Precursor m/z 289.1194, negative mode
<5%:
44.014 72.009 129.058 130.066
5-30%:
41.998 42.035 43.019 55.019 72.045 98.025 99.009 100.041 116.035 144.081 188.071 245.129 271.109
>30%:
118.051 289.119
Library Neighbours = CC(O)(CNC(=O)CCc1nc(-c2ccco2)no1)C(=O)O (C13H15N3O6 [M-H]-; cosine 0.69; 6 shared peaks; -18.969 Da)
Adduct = [M-H]-
Formula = C15H18N2O4
Smiles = Cc1cc2ccccc2n1CC(=O)NC(CCO)C(=O)O
Instrument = Orbitrap ID-X, MSn scans merged into one pseudo-MS2
Collision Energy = NCE 20/30/40/60 merged
